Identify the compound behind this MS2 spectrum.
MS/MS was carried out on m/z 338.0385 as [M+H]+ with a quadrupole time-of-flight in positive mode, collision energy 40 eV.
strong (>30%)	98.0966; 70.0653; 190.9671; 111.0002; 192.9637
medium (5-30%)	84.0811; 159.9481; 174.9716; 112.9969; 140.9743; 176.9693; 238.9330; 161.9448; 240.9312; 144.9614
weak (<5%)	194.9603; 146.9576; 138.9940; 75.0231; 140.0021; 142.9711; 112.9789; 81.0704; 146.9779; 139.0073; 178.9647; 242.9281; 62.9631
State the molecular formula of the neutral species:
C13H17Cl2NO3S
Resolved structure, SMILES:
COc1c(S(=O)(=O)N2CCCCCC2)ccc(Cl)c1Cl
